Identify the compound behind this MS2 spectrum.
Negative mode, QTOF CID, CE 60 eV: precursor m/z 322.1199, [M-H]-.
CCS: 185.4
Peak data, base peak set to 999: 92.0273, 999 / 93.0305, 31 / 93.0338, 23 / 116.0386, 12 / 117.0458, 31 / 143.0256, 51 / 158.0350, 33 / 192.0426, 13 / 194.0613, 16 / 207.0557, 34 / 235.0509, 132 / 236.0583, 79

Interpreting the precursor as [M-H]- gives M = 322.1199 + 1.0073, i.e. 323.1272 Da.
Formula: C18H17N3O3, +0.6 ppm, RDBE 12 (one of 43 candidates at 10 ppm).
Taking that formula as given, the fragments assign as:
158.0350 C8H4N3O-, loss of C10H12O2
143.0256 C8H3N2O-, loss of C10H13NO2
117.0458 C7H5N2-, loss of C11H11NO3
Fragments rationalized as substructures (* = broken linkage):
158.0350 *Nc1ccc(-c2nnco2)cc1
143.0256 *c1ccc(-c2nnco2)cc1
Pretty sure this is CCCOc1cccc(C(=O)Nc2ccc(-c3nnco3)cc2)c1 - formula checks out as C18H17N3O3.
